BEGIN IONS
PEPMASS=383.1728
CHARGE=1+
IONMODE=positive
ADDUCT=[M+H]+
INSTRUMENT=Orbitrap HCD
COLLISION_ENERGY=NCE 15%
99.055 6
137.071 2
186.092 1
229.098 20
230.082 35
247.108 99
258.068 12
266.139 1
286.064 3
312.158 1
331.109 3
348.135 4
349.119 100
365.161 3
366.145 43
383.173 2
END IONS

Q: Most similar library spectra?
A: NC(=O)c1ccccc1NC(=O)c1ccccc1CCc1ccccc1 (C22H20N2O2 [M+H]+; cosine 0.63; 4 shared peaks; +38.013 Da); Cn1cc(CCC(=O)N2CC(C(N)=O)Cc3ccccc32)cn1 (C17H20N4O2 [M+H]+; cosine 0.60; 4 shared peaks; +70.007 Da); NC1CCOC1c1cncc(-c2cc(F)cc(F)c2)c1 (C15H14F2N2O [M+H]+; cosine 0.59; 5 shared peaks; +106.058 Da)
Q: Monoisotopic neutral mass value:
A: 382.1641
Q: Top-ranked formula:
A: C20H22N4O4
Q: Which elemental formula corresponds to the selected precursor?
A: C20H23N4O4+
Q: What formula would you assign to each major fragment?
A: 366.145 C20H20N3O4+; 349.119 C20H17N2O4+; 247.108 C13H15N2O3+
Q: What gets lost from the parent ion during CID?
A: H3N (ammonia) to 366.145
Q: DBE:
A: 12
Q: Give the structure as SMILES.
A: NC(=O)c1ccccc1NC(=O)CCCCC(=O)Nc1ccccc1C(N)=O
